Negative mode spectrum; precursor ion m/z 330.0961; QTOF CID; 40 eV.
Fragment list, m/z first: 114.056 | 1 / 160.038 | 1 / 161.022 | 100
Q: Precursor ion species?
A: [M-H]-
Q: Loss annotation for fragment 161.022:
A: C8H11NO3
Q: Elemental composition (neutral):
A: C15H16F3NO4
Q: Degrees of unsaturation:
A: 7
Q: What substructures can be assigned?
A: carboxylic acid; amide; benzene ring; pyrrolidine; trifluoromethyl
Q: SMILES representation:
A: CC(Oc1ccccc1C(F)(F)F)C(=O)N1CCC(C(=O)O)C1
